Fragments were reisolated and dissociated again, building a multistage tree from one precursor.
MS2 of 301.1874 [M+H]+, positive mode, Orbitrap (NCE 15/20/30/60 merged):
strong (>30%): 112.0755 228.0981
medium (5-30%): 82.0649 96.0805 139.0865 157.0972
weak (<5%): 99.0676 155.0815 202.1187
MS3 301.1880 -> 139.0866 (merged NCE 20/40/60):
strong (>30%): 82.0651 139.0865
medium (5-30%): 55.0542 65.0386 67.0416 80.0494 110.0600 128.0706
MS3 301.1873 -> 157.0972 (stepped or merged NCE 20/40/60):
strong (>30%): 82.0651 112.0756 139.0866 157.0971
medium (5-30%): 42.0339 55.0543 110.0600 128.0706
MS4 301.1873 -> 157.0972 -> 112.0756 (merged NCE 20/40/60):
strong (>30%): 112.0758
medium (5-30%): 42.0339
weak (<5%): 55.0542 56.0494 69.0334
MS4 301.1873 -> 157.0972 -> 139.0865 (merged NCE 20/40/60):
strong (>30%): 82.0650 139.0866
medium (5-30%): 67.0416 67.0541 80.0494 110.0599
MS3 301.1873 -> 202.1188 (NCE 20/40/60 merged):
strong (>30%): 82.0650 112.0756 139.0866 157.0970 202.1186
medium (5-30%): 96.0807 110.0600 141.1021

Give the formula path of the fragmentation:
C13H25N4O4+ -(C6H14N2O3)-> C7H11N2O+
C13H25N4O4+ -(C6H12N2O2)-> C7H13N2O2+ -(CH3NO)-> C6H10NO+
C13H25N4O4+ -(C6H12N2O2)-> C7H13N2O2+ -(H2O)-> C7H11N2O+
C13H25N4O4+ -(C5H9NO)-> C8H16N3O3+
formula: C13H24N4O4
smiles: CCCCNC(=O)NC(=O)CN1CCCC(O)(C(N)=O)C1
